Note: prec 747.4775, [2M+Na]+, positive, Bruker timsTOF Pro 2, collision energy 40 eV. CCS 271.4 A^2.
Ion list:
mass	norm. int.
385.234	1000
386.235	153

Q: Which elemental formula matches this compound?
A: C18H30N6O2
